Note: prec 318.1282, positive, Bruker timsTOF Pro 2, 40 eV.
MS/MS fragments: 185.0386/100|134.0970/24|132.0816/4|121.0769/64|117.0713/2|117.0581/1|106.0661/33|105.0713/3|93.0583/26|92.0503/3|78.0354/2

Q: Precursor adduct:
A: [M+H]+
Q: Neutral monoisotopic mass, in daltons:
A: 317.1198
Q: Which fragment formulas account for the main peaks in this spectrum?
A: 134.0970 C9H12N+; 132.0816 C9H10N+; 121.0769 C7H9N2+; 106.0661 C7H8N+; 93.0583 C6H7N+; 92.0503 C6H6N+
Q: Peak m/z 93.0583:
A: C6H7N+
Q: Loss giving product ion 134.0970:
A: C7H8N2O2S
Q: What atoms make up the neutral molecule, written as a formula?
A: C16H19N3O2S
Q: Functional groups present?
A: sulfonamide, benzene ring, pyridine
Q: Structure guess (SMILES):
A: O=S(=O)(NCCc1ccccn1)N1CCc2ccccc2C1
